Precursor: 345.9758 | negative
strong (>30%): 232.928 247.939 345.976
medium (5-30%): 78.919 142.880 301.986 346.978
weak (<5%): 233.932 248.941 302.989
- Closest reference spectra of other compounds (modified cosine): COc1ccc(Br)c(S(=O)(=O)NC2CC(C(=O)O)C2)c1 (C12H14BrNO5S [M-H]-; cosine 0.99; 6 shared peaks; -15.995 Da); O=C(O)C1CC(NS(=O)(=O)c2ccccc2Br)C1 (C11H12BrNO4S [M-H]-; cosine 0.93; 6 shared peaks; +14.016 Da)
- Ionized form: [M-H]-
- MolecularFormula: C12H14BrNO4S
- Proposed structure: Cc1ccc(S(=O)(=O)NC2CC(C(=O)O)C2)c(Br)c1
- MS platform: Bruker timsTOF Pro 2
- Which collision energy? 20 eV
- CCS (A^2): 166.2
